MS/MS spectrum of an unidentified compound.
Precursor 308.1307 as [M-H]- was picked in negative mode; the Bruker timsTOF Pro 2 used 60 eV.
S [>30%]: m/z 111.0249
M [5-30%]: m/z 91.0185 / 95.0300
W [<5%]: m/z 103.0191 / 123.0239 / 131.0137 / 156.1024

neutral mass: 309.1376
precursor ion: C16H19FNO4-
fragments: 111.0249 C6H4FO-; 95.0300 C6H4F-; 91.0185 C6H3O-
formula: C16H20FNO4
rdbe: 7
groups: carboxylic acid, amide, benzene ring, piperidine, aryl fluoride
smiles: O=C(O)CCC1CCCN(C(=O)COc2ccc(F)cc2)C1
